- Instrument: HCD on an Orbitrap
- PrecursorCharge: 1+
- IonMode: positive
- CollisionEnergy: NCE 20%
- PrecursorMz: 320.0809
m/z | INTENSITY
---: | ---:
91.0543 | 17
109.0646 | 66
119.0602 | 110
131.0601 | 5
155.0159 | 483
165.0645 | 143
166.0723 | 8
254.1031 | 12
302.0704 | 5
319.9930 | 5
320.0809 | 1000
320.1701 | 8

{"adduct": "[M+H]+", "formula": "C13H13N5O3S", "fragments": "165.0645 C6H7N5O+, 155.0159 C7H7O2S+", "smiles": "Cc1ccc(S(=O)(=O)Nc2nc3nc(C)cc(=O)n3[nH]2)cc1"}
